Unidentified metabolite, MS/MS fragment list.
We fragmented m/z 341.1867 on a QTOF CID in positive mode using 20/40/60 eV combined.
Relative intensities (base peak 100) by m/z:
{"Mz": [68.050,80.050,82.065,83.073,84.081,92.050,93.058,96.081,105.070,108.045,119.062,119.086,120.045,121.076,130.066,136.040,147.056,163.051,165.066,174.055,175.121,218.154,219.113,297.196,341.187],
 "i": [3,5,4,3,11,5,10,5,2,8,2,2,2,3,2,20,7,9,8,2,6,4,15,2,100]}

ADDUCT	[M+H]+
FORMULA	C20H24N2O3
SMILES	Cc1ccc(C)c(OC2CCN(Cc3ncccc3C(=O)O)CC2)c1
